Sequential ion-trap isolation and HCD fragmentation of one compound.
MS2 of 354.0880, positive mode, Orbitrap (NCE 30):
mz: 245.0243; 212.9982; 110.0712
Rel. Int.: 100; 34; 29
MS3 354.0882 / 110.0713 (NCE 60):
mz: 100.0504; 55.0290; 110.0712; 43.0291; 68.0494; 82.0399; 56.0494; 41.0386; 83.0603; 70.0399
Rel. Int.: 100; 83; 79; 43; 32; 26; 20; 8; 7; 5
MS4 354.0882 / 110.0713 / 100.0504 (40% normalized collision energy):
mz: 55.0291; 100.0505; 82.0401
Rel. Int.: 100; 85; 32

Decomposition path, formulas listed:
C15H18Cl2N5O+, minus C10H10Cl2N2O gives C5H8N3+
ADDUCT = [M+H]+
FORMULA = C15H17Cl2N5O
SMILES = COC1CC(c2nnc3n2CCC3)N(c2ncc(Cl)cc2Cl)C1
